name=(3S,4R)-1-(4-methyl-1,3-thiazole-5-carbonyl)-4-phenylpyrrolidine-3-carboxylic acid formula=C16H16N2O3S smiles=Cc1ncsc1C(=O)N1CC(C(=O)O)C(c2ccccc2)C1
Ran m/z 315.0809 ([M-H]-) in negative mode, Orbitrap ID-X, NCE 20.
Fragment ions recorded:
Large [over 30%] at m/z 98.0065, 141.0123, 315.0804.
Medium [5 to 30%] at m/z 41.9981, 70.9956, 117.0705, 271.0904.
Small [up to 5%] at m/z 172.0762.
